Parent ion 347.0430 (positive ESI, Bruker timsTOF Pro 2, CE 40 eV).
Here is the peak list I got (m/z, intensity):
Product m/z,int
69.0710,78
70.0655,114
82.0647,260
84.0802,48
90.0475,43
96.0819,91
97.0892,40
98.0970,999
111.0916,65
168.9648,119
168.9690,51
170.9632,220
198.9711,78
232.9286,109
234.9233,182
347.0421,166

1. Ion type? [M+H]+
2. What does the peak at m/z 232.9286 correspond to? C7H6BrO2S+
3. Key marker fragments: 84.0802 = tetrahydropyridinium (piperidine type)
4. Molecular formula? C13H19BrN2O2S
5. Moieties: secondary amine, sulfonamide, benzene ring, piperidine, aryl bromide
6. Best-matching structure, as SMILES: Cc1ccc(S(=O)(=O)NCC2CCCNC2)c(Br)c1
7. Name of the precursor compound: 2-bromo-4-methyl-N-[(piperidin-3-yl)methyl]benzene-1-sulfonamide
